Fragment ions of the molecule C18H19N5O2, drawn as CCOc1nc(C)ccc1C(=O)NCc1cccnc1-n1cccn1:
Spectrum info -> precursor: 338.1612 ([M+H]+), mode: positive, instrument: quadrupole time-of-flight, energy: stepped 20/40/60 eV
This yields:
(80.050 11)
(92.050 6)
(108.045 18)
(131.061 10)
(136.040 100)
(158.072 38)
(164.071 94)
(338.162 38)
